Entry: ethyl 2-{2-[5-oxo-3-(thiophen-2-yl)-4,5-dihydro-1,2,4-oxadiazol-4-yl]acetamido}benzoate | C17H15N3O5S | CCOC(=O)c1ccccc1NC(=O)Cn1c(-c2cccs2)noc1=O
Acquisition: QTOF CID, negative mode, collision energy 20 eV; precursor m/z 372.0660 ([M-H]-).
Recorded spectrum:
102.035 81
107.992 155
121.994 24
136.040 77
145.040 24
146.025 354
162.997 128
164.072 226
166.992 760
173.035 21
181.008 186
191.044 24
206.987 70
219.078 598
238.044 79
247.073 372
326.024 127
372.066 999
